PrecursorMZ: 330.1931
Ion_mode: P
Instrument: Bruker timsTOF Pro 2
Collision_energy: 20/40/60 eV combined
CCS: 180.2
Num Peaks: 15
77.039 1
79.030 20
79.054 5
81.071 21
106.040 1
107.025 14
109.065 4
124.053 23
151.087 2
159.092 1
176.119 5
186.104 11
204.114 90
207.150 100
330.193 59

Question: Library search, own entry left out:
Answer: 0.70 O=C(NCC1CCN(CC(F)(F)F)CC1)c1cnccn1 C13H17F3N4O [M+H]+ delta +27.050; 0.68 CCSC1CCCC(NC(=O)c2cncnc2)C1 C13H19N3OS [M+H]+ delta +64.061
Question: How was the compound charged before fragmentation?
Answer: [M+H]+
Question: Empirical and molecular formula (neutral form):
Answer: C17H23N5O2
Question: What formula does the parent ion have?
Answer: C17H24N5O2+
Question: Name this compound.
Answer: N-[1-(3-tert-butyl-1,2,4-oxadiazol-5-yl)cyclohexyl]pyrazine-2-carboxamide
Question: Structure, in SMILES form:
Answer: CC(C)(C)c1noc(C2(NC(=O)c3cnccn3)CCCCC2)n1
